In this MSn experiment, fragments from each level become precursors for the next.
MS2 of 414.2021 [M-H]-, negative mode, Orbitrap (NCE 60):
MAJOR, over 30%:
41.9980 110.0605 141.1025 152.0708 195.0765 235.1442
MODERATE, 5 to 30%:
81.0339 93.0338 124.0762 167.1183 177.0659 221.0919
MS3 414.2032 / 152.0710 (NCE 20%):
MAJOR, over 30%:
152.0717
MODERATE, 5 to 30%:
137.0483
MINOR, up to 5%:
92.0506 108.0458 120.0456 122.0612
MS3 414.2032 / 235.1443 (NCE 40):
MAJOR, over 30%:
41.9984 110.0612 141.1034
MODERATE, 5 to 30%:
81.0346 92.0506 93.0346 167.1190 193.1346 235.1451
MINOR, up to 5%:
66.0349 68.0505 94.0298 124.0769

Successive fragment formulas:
C22H28N3O5-, minus C14H18N2O3 gives C8H10NO2-
C22H28N3O5-, minus C9H9NO3 gives C13H19N2O2-
1. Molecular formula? C22H29N3O5
2. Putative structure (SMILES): COC(=O)c1c(C)[nH]c(C(=O)N2CCC(CC(=O)NCc3ccc(C)o3)CC2)c1C
